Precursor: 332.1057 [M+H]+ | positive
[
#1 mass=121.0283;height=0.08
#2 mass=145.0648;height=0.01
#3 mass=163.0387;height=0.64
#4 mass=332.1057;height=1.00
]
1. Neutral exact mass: 331.0991
2. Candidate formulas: C9H11F6N7 (+1.2 ppm), C16H17N3O3S (-1.9 ppm), C18H18ClNO3 (+2.7 ppm); 35 CHNOPSFCl formulas within 5 ppm
3. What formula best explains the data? C16H17N3O3S
4. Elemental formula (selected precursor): C16H18N3O3S+
5. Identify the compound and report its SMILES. CC(=O)Oc1cccc(C(=O)Nc2nnc(C3CCCC3)s2)c1
6. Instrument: Orbitrap ID-X
7. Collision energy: NCE 20%
